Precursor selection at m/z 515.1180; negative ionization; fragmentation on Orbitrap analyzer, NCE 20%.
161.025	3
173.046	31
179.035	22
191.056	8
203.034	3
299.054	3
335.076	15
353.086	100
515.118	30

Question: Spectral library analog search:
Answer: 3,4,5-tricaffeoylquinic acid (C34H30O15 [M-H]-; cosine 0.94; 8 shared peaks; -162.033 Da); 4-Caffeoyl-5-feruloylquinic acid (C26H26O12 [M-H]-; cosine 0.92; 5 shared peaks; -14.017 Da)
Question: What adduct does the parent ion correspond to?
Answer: [M-H]-
Question: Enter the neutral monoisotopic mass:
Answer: 516.1268
Question: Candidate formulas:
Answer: C23H30Cl2N2O5S (+0.1 ppm), C24H27F3O5S2 (+0.1 ppm), C25H24O12 (-2.9 ppm), C13H26F5N8O2PS2 (-4.9 ppm); 284 CHNOPSFCl formulas within 5 ppm
Question: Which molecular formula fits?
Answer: C25H24O12
Question: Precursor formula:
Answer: C25H23O12-
Question: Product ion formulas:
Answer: 353.086 C16H17O9-; 335.076 C16H15O8-; 191.056 C7H11O6-; 179.035 C9H7O4-; 173.046 C7H9O5-
Question: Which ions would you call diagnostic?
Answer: 191.056 = quinate; 179.035 = caffeate
Question: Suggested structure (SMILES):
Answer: O=C(C=Cc1ccc(O)c(O)c1)OC1CC(O)(C(=O)O)CC(O)C1OC(=O)C=Cc1ccc(O)c(O)c1
Question: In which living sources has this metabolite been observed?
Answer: Ipomoea batatas, Cynara cardunculus, Coffea canephora, among others
